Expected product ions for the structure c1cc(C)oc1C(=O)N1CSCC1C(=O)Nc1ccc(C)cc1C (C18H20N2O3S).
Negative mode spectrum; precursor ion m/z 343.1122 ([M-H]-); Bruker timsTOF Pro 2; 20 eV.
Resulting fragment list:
141.002:10|150.056:9
164.035:5|168.013:7
206.065:100|228.103:12
297.125:18|343.113:49
Ion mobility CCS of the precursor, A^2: 184.8
